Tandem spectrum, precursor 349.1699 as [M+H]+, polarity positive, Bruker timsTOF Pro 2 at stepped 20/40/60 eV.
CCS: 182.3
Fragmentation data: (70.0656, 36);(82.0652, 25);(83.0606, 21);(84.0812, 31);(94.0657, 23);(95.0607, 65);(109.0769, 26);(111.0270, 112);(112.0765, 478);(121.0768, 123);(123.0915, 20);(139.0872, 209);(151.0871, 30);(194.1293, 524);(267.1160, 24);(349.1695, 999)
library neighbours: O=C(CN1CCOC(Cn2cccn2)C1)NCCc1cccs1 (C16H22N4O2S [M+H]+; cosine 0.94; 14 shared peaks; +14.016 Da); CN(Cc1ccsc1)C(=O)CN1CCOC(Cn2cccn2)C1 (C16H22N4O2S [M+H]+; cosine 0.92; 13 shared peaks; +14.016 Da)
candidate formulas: C13H27ClF2N2O4 (-0.3 ppm), C17H24N4O2S (+1.8 ppm), C13H28Cl2F2N4 (-9.4 ppm); 58 CHNOPSFCl formulas within 10 ppm
formula: C17H24N4O2S
fragments: 194.1293 C10H16N3O+, 139.0872 C7H11N2O+, 112.0765 C6H10NO+
smiles: Cc1cnn(CC2CN(CC(=O)NCCc3cccs3)CCO2)c1
